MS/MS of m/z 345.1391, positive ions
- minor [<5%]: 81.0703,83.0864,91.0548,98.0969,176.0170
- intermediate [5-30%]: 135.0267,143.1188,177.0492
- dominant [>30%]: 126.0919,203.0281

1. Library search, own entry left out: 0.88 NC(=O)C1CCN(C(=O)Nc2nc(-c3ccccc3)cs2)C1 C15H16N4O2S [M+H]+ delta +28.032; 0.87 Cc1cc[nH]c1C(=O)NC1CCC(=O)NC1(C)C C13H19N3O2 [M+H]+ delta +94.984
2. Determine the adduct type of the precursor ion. [M+H]+
3. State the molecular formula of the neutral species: C17H20N4O2S
4. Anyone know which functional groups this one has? amide, urea, benzene ring, thiazole
5. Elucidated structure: NC(=O)C1CCCCC1NC(=O)Nc1nc(-c2ccccc2)cs1
6. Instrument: Bruker timsTOF Pro 2
7. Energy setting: 40 eV
8. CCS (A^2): 182.4
